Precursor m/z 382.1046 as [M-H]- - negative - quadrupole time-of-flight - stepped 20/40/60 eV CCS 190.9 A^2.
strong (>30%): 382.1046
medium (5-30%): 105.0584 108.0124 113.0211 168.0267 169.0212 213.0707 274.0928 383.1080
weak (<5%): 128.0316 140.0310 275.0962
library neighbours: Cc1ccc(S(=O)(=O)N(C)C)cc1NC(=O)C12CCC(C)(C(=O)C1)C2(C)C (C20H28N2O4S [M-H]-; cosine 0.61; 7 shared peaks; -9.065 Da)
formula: C17H19F2N3O3S
smiles: Cc1ccc(NC(=O)CNc2cc(F)cc(F)c2)cc1S(=O)(=O)N(C)C
name: 2-[(3,5-difluorophenyl)amino]-N-[3-(dimethylsulfamoyl)-4-methylphenyl]acetamide
